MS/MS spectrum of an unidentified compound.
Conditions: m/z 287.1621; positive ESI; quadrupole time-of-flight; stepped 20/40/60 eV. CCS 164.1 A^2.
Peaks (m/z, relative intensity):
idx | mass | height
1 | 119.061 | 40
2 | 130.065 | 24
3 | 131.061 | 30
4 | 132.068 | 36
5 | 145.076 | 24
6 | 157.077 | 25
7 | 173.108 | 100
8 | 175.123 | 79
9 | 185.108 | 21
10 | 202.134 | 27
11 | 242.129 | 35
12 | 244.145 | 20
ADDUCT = [M+H]+
NEUTRAL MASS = 286.1542
FORMULA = C14H18N6O
RDBE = 9
SMILES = O=C(Cn1cnnn1)Nc1ccccc1N1CCCCC1
